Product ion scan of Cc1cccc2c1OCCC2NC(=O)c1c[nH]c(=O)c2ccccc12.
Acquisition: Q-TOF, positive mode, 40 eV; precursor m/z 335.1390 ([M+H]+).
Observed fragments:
strong (>30%): 128.0502 [C9H6N+] 172.0399 [C10H6NO2+] 189.0668 [C10H9N2O2+]
medium (5-30%): 119.0864 [C9H11+] 144.0454 [C9H6NO+] 146.0612 [C9H8NO+] 147.0814 [C10H11O+] 171.0563 [C10H7N2O+]
weak (<5%): 89.0392 [C7H5+] 91.0552 [C7H7+] 116.0504 [C8H6N+] 117.0709 [C9H9+]
Collision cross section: 187.5
